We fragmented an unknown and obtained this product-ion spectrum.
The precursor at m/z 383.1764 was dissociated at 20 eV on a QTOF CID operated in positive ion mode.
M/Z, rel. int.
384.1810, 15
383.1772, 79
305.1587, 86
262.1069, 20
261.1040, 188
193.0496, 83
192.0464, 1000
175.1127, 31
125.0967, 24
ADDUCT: [M+H]+
FORMULA: C22H23FN2O3
SMILES: CCOc1ccc(C2CCCN2C(=O)c2cc3c(cc2F)NC(=O)CC3)cc1
